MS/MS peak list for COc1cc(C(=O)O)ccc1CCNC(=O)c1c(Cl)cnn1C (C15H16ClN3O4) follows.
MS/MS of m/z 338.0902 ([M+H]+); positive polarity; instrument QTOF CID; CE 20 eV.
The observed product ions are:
179.071 100 C10H11O3+
320.080 67 C15H15ClN3O3+
161.060 44 C10H9O2+
338.091 25 C15H17ClN3O4+
143.001 22 C5H4ClN2O+
149.060 7 C9H9O2+
135.081 3 C9H11O+
178.087 3 C10H12NO2+
Ion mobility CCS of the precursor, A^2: 169.6
